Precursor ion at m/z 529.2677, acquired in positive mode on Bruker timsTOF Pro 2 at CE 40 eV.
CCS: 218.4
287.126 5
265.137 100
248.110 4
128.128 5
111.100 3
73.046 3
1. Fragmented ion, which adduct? [2M+H]+
2. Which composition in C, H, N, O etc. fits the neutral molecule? C14H20N2OS
3. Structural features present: amide, primary amine, pyrrolidine, thiophene
4. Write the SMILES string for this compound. NC1CCC2CN(C(=O)CCc3cccs3)CC12
